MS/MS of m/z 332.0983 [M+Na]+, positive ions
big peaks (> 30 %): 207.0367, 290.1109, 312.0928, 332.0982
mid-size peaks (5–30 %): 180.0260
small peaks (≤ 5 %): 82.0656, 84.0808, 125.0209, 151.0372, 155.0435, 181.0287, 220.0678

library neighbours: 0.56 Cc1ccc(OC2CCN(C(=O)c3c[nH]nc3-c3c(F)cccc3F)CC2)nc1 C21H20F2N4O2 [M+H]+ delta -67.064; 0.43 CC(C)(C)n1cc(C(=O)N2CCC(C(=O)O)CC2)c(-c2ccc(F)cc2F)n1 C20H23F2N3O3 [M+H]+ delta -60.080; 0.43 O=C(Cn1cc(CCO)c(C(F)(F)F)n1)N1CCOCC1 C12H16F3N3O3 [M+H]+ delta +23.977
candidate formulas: C15H14F3N3O (+0.6 ppm), C13H11N9O (+1.4 ppm), C11H16N7O2P (-4.0 ppm), C9H19N5O5S (-5.2 ppm); 41 CHNOPSFCl formulas within 10 ppm
formula: C15H14F3N3O
fragments: 312.0928 C15H13F2N3NaO+; 290.1109 C15H14F2N3O+; 207.0367 C10H5F2N2O+; 84.0808 C5H10N+; 82.0656 C5H8N+
neutral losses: FH (hydrogen fluoride) to 312.0928
smiles: O=C(c1c[nH]nc1-c1c(F)cccc1F)N1CCCC1CF
instrument: Bruker timsTOF Pro 2
collision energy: stepped 20/40/60 eV
ccs: 238.0
